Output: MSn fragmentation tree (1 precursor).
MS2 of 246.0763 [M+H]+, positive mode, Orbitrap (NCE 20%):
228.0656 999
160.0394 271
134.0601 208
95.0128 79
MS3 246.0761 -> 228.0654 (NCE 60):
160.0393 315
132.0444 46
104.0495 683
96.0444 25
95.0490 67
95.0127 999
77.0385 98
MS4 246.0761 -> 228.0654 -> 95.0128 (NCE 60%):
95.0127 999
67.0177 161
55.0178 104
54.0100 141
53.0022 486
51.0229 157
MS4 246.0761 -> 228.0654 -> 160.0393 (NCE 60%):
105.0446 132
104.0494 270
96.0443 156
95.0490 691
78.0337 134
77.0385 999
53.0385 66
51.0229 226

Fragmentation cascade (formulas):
C13H12NO4+ -(H2O)-> C13H10NO3+ -(C8H7NO)-> C5H3O2+
C13H12NO4+ -(H2O)-> C13H10NO3+ -(C4H4O)-> C9H6NO2+
FORMULA	C13H11NO4
SMILES	Cc1cccc(C(=O)O)c1NC(=O)c1ccco1
NAME	2-(furan-2-amido)-3-methylbenzoic acid
